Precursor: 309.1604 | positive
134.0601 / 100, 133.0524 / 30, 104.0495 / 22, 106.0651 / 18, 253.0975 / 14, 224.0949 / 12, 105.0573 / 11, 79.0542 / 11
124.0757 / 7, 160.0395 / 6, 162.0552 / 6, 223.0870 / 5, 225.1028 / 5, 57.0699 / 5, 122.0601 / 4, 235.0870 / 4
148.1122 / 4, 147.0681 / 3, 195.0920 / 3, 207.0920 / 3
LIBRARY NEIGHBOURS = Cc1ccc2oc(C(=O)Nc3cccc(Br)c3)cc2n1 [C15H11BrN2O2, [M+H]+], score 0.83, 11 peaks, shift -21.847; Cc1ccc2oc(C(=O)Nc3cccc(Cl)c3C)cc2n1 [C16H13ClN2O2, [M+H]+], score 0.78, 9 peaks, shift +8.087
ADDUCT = [M+H]+
CANDIDATE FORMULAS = C11H22ClFN6O (+1.2 ppm), C10H22FN6O2P (+1.7 ppm), C19H20N2O2 (+2.1 ppm); 15 CHNOPSFCl formulas within 5 ppm
FORMULA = C19H20N2O2
FRAGMENTS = 134.0601 C8H8NO+, 133.0524 C8H7NO+, 104.0495 C7H6N+
GROUPS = amide, benzene ring, pyridine, furan
SMILES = CCCCN(C(=O)c1cc2nc(C)ccc2o1)c1ccccc1
NAME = N-butyl-5-methyl-N-phenylfuro[3,2-b]pyridine-2-carboxamide
INSTRUMENT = Orbitrap ID-X
COLLISION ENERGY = NCE 60
